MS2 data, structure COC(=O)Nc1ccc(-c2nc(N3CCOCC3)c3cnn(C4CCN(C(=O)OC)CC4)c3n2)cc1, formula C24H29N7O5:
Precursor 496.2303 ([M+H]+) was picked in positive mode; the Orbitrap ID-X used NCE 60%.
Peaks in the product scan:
      Mass       Int.        ion
--------------------------------
  432.1787        9.7 C22H22N7O3+
  355.1513       11.2 C17H19N6O3+
  323.1255      100.0 C16H15N6O2+
  279.0993        7.1 C14H11N6O+
  142.0859       23.5  C7H12NO2+
  110.0597        6.5    C6H8NO+
   82.0647       11.3     C5H8N+
   70.0648       48.3     C4H8N+
